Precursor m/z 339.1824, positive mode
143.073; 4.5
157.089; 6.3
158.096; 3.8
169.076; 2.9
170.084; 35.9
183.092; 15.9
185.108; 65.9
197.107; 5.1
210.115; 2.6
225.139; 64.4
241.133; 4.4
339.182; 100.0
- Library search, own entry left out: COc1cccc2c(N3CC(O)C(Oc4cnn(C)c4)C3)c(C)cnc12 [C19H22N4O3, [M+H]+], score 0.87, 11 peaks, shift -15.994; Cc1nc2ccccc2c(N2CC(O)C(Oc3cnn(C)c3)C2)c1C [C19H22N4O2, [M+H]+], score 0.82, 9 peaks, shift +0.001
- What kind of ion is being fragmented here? [M+H]+
- What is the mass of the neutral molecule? 338.1743
- Identify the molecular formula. C19H22N4O2
- Key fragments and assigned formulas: 241.133 C15H17N2O+; 225.139 C15H17N2+; 197.107 C13H13N2+; 185.108 C12H13N2+; 183.092 C12H11N2+; 170.084 C11H10N2+; 157.089 C11H11N+; 143.073 C10H9N+
- Detected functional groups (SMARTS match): alcohol; benzene ring; pyridine; pyrrolidine; pyrazole
- Inferred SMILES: Cc1cnc2c(C)cccc2c1N1CC(O)C(Oc2cnn(C)c2)C1
- Which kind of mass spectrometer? Bruker timsTOF Pro 2
- Collision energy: 20/40/60 eV combined
- Collision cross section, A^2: 182.5
